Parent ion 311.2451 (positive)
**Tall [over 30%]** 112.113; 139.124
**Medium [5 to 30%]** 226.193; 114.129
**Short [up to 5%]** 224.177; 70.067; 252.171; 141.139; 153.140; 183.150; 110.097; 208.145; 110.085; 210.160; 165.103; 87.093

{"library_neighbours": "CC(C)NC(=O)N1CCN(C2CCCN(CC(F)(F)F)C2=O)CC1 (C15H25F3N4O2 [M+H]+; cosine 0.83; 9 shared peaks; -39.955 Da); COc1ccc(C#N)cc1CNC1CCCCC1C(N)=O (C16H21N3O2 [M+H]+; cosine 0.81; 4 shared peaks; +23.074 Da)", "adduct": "[M+H]+", "neutral_mass": "310.2369", "formula": "C16H30N4O2", "smiles": "CC(C)NC(=O)N1CCN(C2CCCN(C(C)C)C2=O)CC1", "instrument": "Bruker timsTOF Pro 2", "collision_energy": "40 eV", "ccs": "181.7"}
